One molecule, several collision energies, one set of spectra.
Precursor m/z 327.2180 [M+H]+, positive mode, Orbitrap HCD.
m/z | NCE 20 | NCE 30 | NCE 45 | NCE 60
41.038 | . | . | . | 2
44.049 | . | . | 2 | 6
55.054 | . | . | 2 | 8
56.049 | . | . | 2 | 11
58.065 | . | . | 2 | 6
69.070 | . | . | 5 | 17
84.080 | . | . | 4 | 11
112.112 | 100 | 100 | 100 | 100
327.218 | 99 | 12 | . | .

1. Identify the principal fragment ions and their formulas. 112.112 C7H14N+; 84.080 C5H10N+; 69.070 C5H9+; 56.049 C3H6N+
2. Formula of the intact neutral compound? C19H26N4O
3. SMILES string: Cc1cccc(C)c1NC(=O)c1cnn(CCN2CCCCC2)c1
